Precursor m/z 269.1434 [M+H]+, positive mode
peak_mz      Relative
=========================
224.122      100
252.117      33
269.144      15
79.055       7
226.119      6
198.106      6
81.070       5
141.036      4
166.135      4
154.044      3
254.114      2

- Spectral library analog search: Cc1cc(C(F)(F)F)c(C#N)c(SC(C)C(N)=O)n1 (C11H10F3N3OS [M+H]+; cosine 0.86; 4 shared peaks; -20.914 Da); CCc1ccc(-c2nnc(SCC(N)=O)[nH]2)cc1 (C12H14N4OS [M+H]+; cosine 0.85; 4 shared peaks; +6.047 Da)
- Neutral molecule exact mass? 268.1358
- Molecular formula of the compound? C12H20N4OS
- Note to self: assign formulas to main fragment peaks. 252.117 C12H18N3OS+, 224.122 C11H18N3S+, 198.106 C9H16N3S+, 166.135 C9H16N3+, 154.044 C6H8N3S+, 81.070 C6H9+
- Determine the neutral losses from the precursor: H3N (ammonia) to 252.117, CH3NO (formamide (or NH3 + CO)) to 224.122
- Give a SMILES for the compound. CC(Sc1nc(CCC2CCCC2)n[nH]1)C(N)=O
- Which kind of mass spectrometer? Bruker timsTOF Pro 2
- Collision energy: stepped 20/40/60 eV
- CCS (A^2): 166.8
